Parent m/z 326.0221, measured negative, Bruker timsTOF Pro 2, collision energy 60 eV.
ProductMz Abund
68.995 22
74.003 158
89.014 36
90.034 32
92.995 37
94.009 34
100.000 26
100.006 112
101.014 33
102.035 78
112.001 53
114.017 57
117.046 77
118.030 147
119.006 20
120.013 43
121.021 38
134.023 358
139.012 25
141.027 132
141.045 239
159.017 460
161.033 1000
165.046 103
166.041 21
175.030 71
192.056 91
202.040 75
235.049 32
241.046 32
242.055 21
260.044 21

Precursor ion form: [M-H]-
neutral_monoisotopic_mass: 327.0289
Formula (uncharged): C13H8F3N3O2S
Main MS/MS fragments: 161.033 C6H4F3N2-, 159.017 C6H2F3N2-, 74.003 C5N-
Predicted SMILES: c1cc(C#N)cc(S(=O)(=O)Nc2cc(C(F)(F)F)ccn2)c1
Proposed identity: 3-cyano-N-[4-(trifluoromethyl)pyridin-2-yl]benzene-1-sulfonamide
